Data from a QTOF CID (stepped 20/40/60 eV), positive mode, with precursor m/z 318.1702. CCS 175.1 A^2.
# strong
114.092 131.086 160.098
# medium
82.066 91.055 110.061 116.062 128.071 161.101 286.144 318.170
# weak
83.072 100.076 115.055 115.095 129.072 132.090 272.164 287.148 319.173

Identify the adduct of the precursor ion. [M+H]+. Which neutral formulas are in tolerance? C18H23NO4 (+0.7 ppm), C13H23F4NO3 (+4.8 ppm), C16H28FNS2 (-5.7 ppm), C10H24FN3O7 (+9.8 ppm); 27 CHNOPSFCl formulas within 10 ppm. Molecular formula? C18H23NO4. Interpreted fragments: 286.144 C17H20NO3+, 160.098 C7H14NO3+, 131.086 C10H11+, 128.071 C6H10NO2+, 116.062 C9H8+, 114.092 C6H12NO+, 91.055 C7H7+, 82.066 C5H8N+. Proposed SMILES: COCC1(C(=O)O)CCCN1C(=O)Cc1ccc2c(c1)CCC2. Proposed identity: 1-[2-(2,3-dihydro-1H-inden-5-yl)acetyl]-2-(methoxymethyl)pyrrolidine-2-carboxylic acid.
